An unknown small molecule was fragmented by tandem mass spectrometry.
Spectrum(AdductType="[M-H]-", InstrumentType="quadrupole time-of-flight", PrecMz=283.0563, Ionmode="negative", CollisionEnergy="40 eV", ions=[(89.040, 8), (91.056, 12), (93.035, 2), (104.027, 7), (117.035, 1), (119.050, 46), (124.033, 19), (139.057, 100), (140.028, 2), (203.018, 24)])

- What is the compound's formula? C12H13FN2O3S
- SMILES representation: COc1ccc(S(=O)(=O)NC2(C#N)CC2)c(C)c1F
- Molecule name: N-(1-cyanocyclopropyl)-3-fluoro-4-methoxy-2-methylbenzene-1-sulfonamide
